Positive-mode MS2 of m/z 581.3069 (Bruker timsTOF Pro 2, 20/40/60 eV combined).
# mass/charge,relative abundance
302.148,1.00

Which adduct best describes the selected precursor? [2M+Na]+
Formula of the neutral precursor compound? C14H21N3O3
Annotated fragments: 302.148 C14H21N3NaO3+
How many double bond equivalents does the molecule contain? 6
